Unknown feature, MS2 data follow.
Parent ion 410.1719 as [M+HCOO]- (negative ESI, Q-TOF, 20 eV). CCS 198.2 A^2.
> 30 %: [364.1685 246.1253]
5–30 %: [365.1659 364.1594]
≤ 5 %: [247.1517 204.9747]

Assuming [M+HCOO]-, what neutral mass results? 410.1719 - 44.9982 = 365.1737 Da.
Accurate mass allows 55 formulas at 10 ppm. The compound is C21H23N3O3 (-0.7 ppm, 12 rings plus double bonds).
Fragment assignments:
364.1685 C21H22N3O3-, loss of formic acid from the adduct (CH2O2)
246.1253 C13H16N3O2-, loss of C9H8O3
Substructures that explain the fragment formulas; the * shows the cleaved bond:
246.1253 *N1CCCC1C(=O)NCc1ccc(C(N)=O)cc1
Structure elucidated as NC(=O)c1ccc(CNC(=O)C2CCCN2C(=O)Cc2ccccc2)cc1; its formula is C21H23N3O3.
